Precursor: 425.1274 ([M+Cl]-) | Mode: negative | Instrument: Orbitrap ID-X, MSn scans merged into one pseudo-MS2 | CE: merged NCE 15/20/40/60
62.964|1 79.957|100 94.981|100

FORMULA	C23H22N2O4
NAME	10-ETHYL-N-[1-(2-FURYL)-2-PROPANYL]-11-OXO-10,11-DIHYDRODIBENZO[B,F][1,4]OXAZEPINE-8-CARBOXAMIDE
SMILES	CCN1C(=O)c2ccccc2Oc2ccc(C(=O)NC(C)Cc3ccco3)cc21
